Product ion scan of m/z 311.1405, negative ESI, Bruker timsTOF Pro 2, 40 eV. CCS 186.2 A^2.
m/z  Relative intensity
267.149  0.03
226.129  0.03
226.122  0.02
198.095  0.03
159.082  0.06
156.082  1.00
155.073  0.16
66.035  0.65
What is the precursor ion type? [M-H]-. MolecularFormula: C18H20N2O3. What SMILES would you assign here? C(C)(NC(=O)c1ccc(Cn2cccc2)cc1)(C(=O)O)C1CC1.
